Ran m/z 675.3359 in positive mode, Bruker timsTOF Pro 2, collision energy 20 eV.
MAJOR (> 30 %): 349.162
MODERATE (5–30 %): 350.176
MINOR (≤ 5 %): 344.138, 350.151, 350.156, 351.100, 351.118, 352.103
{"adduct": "[2M+Na]+", "formula": "C18H22N4O2", "precursor_ion": "C36H44N8NaO4+"}
